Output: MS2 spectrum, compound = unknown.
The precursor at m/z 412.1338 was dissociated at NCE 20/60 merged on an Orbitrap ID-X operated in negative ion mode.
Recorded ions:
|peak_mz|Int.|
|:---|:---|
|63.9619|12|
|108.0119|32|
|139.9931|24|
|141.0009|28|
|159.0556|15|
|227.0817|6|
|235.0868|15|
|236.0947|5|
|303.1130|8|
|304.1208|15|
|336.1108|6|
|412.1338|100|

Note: [M-H]- assumed; M = 412.1338 + 1.0073 = 413.1411 Da.
Only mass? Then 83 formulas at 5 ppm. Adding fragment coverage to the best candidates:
C12H25FN7O4PS +0.1 ppm, 100%
C21H23N3O4S +0.4 ppm, 100%
C11H21F2N9O4S +1.3 ppm, 100%
C17H27F3NO3PS +2.3 ppm, 100%
Tied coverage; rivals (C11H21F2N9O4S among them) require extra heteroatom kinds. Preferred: C21H23N3O4S, +0.4 ppm, RDBE 12.
Explained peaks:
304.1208 C19H16N2O2-, loss of C2H6NO2S
303.1130 C19H15N2O2-, loss of C2H7NO2S
235.0868 C15H11N2O-, loss of C6H11NO3S
159.0556 C9H7N2O-, loss of C12H15NO3S
141.0009 C6H5O2S-, loss of C15H17N3O2
108.0119 C2H6NO2S-, loss of C19H16N2O2
63.9619 O2S-, loss of C21H22N3O2
Which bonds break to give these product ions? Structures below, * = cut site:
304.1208 *c1ccc(C(=O)Nc2ccc3c(c2)N(C(=O)C2CC2)CC3)cc1
303.1130 *c1ccc(C(=O)Nc2ccc3c(c2)N(C(=O)C2CC2)CC3)cc1
235.0868 *c1ccc(C(=O)Nc2ccc3c(c2)N(*)CC3)cc1
141.0009 *c1ccc(S(*)(=O)=O)cc1
The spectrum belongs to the C21H23N3O4S compound C1CN(C(=O)C2CC2)c2cc(NC(=O)c3ccc(S(=O)(=O)N(C)C)cc3)ccc21.
